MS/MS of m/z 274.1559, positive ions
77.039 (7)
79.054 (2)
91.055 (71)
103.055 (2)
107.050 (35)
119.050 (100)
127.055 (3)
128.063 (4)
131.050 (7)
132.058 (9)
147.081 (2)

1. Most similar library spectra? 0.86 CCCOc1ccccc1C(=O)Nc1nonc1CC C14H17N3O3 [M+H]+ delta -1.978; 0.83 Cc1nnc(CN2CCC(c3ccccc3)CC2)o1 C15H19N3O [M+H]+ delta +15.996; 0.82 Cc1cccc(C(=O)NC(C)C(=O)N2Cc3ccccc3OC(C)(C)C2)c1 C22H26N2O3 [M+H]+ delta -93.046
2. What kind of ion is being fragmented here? [M+H]+
3. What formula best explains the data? C15H19N3O2
4. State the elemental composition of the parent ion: C15H20N3O2+
5. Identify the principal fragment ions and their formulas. 132.058 C7H6N3+, 131.050 C9H7O+, 128.063 C10H8+, 119.050 C8H7O+, 107.050 C7H7O+, 91.055 C7H7+, 77.039 C6H5+
6. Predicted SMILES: Cc1nc(CN2CCC(c3ccc(O)cc3)CC2)no1
7. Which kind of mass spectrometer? Bruker timsTOF Pro 2
8. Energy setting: 60 eV
9. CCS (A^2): 169.3
